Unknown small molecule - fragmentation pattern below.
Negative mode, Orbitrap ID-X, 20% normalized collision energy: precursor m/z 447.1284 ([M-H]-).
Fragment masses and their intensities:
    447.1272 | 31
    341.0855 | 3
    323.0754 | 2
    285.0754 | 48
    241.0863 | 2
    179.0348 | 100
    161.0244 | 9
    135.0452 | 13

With [M-H]- as the ion type, we get M = 447.1284 + 1.0073 = 448.1357.
Formula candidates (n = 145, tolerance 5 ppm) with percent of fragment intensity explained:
C19H16N10O4 +0.2 ppm, 100%
C23H25FO6S +0.2 ppm, 100%
C22H24O10 -2.8 ppm, 100%
Rather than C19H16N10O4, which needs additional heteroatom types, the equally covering C22H24O10 is selected (-2.8 ppm, RDBE 11).
Fragments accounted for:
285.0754 C16H13O5-, loss of an anhydrohexose (C6H10O5)
179.0348 C9H7O4-, loss of C13H16O6; caffeate
161.0244 C9H5O3-, loss of C13H18O7
135.0452 C8H7O2-, loss of C14H16O8
Which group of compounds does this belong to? Organic oxygen compounds > Organooxygen compounds > Carbohydrates and carbohydrate conjugates
Anyone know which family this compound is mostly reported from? Salicaceae
Identity: populoside, C22H24O10, structure O=C(C=Cc1ccc(O)c(O)c1)OCc1ccccc1OC1OC(CO)C(O)C(O)C1O.
Stereochemistry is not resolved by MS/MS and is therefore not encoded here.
